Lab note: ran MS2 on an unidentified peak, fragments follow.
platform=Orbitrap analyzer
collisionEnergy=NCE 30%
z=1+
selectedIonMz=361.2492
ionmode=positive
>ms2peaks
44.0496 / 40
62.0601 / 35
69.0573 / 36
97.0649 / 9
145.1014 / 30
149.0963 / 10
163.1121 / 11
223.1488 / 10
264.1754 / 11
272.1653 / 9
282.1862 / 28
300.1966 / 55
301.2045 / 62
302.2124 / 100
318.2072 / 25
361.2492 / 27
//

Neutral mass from [M+H]+: 361.2492 - 1.0073 = 360.2419 Da.
Exam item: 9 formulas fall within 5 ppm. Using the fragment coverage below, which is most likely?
C21H32N2O3 +1.8 ppm, 90%
C16H33ClN6O +4.1 ppm, 85%
C15H33N6O2P +4.6 ppm, 88%
Candidate C21H32N2O3 preferred (+1.8 ppm, RDBE 7); candidates such as C15H33N6O2P achieve the same coverage only with more heteroatom kinds.
Fragment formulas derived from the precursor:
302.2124 C19H28NO2+, loss of C2H5NO
301.2045 C19H27NO2+, loss of C2H6NO
300.1966 C19H26NO2+, loss of C2H7NO
145.1014 C11H13+, loss of C10H20N2O3
69.0573 C4H7N+, loss of C17H26NO3
62.0601 C2H8NO+, loss of C19H25NO2
44.0496 C2H6N+, loss of C19H27NO3
Fragment-to-structure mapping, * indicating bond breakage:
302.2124 *N=C1CCC2(C)C(C1)C(=O)CC1C3CCC(=O)C3(C)CCC12
301.2045 *N=C1CCC2(C)C(C1)C(=O)CC1C3CCC(=O)C3(C)CCC12
300.1966 *N=C1CCC2(C)C(C1)C(=O)CC1C3CCC(=O)C3(C)CCC12
62.0601 *OCCN
Is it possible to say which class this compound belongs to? Steroids and steroid derivatives / Androstane steroids
Which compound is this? Istaroxime, C21H32N2O3, SMILES C12(C)CCC3C(CC(=O)C4CC(=NOCCN)CCC43C)C1CCC2=O.
